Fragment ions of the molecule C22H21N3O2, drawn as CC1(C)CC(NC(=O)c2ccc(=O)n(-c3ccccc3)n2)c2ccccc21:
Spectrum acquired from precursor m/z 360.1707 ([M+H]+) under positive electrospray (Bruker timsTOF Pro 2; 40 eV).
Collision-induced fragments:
      m/e      Int. annotation
  77.0389        10     C6H5+
  91.0549         8     C7H7+
 105.0453         8
 105.0703         6     C8H9+
 115.0547        12     C9H7+
 117.0704        22     C9H9+
 130.0782         6   C10H10+
 143.0863         5   C11H11+
 145.1017       100   C11H13+
 160.1130         2  C11H14N+
 171.0559         6 C10H7N2O+
 173.0715         8 C10H9N2O+
 199.0512        30 C11H7N2O2+
 216.0776        16 C11H10N3O2+
 360.1704         3 C22H22N3O2+
CCS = 194.6
